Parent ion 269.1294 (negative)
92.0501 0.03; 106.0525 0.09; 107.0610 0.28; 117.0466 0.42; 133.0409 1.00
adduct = [M-H]-
formula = C16H18N2O2
fragments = 133.0409 C7H5N2O-; 117.0466 C7H5N2-; 107.0610 C6H7N2-; 106.0525 C6H6N2-; 92.0501 C6H6N-
smiles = c1(NCc2ccccc2C)ccccc1NC(=O)CO
instrument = Bruker timsTOF Pro 2
collision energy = 60 eV
ccs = 177.1
